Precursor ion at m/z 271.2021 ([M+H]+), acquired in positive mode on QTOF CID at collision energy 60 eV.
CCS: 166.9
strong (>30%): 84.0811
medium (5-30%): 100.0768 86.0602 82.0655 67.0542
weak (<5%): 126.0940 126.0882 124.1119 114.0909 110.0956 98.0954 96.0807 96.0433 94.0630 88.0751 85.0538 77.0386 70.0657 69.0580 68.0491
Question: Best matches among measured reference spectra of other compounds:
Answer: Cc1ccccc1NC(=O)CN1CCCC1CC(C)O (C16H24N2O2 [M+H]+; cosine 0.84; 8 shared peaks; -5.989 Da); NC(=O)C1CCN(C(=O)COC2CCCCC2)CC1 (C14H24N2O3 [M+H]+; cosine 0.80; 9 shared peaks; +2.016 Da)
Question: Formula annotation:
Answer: C14H26N2O3
Question: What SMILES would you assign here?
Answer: CC(C)OCC(=O)N1CCC(N2CCOCC2)C1C
